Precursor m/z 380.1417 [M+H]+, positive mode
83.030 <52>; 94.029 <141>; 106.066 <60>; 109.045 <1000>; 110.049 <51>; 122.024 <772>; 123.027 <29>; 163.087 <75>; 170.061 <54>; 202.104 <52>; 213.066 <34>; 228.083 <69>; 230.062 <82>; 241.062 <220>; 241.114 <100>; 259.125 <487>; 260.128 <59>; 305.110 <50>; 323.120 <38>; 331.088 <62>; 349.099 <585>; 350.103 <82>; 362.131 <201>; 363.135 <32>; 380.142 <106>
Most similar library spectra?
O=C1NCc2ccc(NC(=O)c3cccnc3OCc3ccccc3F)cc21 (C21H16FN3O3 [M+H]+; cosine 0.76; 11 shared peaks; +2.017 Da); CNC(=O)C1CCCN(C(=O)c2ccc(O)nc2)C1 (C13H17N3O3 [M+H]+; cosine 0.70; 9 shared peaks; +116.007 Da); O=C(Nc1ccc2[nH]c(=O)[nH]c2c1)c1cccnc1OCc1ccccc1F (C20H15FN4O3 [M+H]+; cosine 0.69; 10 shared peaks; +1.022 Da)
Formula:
C21H18FN3O3
Is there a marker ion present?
109.045 = fluorobenzyl
RDBE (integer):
14
Annotated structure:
CNC(=O)c1cccc(NC(=O)c2cccnc2OCc2ccccc2F)c1
Instrument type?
Bruker timsTOF Pro 2
Energy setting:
stepped 20/40/60 eV
CCS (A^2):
194.2
